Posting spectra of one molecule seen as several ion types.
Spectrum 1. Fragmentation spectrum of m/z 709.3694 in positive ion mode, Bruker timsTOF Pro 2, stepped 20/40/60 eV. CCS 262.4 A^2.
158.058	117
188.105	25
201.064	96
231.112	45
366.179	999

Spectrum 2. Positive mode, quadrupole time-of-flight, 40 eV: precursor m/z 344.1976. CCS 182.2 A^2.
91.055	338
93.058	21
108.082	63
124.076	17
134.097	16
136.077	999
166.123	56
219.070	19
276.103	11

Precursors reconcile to 343.1901 from 709.3694 as [2M+Na]+; 343.1903 from 344.1976 as [M+H]+.
- Molecular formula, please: C19H25N3O3
- For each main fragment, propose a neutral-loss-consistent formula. from the [M+H]+ precursor, 166.123 C10H16NO+; 136.077 C8H10NO+; 108.082 C7H10N+; 91.055 C7H7+
- Structural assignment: C(c1ccccc1)N(CCOC)C(=O)NCc1c(C)cc(C)[nH]c1=O
